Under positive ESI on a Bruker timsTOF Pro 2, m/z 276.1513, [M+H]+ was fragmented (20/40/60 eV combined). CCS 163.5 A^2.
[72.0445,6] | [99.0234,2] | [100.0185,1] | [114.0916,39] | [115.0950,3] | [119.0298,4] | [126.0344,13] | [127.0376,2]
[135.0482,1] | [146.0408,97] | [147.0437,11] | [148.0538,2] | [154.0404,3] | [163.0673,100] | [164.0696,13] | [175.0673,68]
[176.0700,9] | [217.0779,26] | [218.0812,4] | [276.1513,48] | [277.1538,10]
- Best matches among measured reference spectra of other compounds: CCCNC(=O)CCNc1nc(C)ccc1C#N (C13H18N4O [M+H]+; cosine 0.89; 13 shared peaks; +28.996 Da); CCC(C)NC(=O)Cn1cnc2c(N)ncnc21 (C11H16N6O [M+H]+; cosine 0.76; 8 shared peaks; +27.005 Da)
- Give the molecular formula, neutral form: C15H18FN3O
- Annotate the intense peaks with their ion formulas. 217.0779 C12H10FN2O+, 175.0673 C10H8FN2+, 163.0673 C9H8FN2+, 146.0408 C9H5FN+, 114.0916 C6H12NO+, 72.0445 C3H6NO+
- Predicted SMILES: CCCNC(=O)CCNc1ccc2ccc(F)cc2n1
